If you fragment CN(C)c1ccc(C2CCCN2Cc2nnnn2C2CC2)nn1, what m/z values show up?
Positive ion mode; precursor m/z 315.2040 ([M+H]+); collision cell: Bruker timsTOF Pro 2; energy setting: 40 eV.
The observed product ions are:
m/z	Relative
176.119	100
174.103	33
177.117	27
205.146	21
133.077	10
131.061	8
161.095	6
124.088	5
164.119	5
162.103	4
163.111	4
108.081	3
188.118	3
106.066	2
Collision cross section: 176.4
